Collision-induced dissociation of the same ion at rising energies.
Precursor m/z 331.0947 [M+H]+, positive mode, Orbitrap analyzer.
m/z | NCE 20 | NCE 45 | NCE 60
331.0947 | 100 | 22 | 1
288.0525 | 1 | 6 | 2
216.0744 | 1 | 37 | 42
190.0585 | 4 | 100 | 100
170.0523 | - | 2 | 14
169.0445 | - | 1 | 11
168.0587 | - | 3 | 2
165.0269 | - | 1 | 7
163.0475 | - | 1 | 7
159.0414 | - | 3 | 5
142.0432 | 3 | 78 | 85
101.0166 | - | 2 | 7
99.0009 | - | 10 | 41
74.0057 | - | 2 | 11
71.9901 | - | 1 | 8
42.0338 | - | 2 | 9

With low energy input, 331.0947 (C12H14F3N6S+) is the prominent product ion; with high energy input, 190.0585 (C7H7F3N3+) is.
{"fragments": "216.0744 C9H9F3N3+, 190.0585 C7H7F3N3+, 170.0523 C7H6F2N3+, 142.0432 C5H8N3S+, 99.0009 C3H3N2S+", "formula": "C12H13F3N6S", "smiles": "N1(c2nnc(C)s2)CCN(c2nccc(C(F)(F)F)n2)CC1"}
